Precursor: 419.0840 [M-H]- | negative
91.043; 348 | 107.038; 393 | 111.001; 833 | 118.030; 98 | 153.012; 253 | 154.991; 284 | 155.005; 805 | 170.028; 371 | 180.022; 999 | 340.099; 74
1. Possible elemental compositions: C20H21ClN2O4S (+0.5 ppm), C14H22ClN6O3PS (+3.0 ppm), C23H20ClF3S (-3.2 ppm), C15H24Cl2F6S (+7.8 ppm); 268 CHNOPSFCl formulas within 10 ppm
2. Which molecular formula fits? C20H21ClN2O4S
3. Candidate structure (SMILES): CS(=O)(=O)c1ccc(NC(=O)C2CCCN(C(=O)c3ccc(Cl)cc3)C2)cc1
4. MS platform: Bruker timsTOF Pro 2
5. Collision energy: 60 eV
6. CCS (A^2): 202.2
